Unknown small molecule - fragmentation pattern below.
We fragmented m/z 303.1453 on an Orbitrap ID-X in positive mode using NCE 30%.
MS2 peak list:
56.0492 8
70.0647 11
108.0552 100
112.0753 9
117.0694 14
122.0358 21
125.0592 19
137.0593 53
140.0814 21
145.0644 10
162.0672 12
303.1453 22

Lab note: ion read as [M+H]+, so M = 303.1453 - 1.0073 = 302.1380 Da.
Even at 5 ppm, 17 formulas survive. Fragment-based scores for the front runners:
C15H18N4O3 +0.4 ppm, 100%
C12H19FN4O4 -3.3 ppm, 96%
C9H19N8O2P +3.9 ppm, 100%
Result: C15H18N4O3 (+0.4 ppm, RDBE 9). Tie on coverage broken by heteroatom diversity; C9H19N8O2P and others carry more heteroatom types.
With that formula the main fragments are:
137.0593 C8H9O2+, loss of C7H10N4O
125.0592 C7H9O2+, loss of C8H10N4O
112.0753 C6H10NO+, loss of C9H9N3O2
108.0552 C5H6N3+, loss of C10H13NO3
70.0647 C4H8N+, loss of C11H11N3O3
56.0492 C3H6N+, loss of C12H13N3O3
Which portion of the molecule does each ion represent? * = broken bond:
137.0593 *COc1ccccc1OC
125.0592 *Oc1ccccc1OC
112.0753 *CC(=O)N1CC(C*)C1
70.0647 *CC1CN(*)C1
Confirmed: COc1ccccc1OCC(=O)N1CC(Cn2ccnn2)C1 (C15H18N4O3).
